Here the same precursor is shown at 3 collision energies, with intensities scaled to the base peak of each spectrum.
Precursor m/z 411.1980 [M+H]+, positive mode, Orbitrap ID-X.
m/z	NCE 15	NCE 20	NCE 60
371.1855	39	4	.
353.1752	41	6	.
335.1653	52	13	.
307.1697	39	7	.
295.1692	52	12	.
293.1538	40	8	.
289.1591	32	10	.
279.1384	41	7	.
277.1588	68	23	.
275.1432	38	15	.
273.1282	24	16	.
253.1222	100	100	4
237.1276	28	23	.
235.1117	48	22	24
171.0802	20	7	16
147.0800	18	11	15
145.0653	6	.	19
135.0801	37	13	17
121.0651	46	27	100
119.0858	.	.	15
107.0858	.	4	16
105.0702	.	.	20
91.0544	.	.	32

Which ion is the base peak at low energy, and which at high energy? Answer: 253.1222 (C17H17O2+) and 121.0651 (C8H9O+), respectively.
1. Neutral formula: C22H28F2O5
2. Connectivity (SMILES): CC1CC2C3CC(F)C4=CC(=O)C=CC4(C)C3(F)C(O)CC2(C)C1(O)C(=O)CO
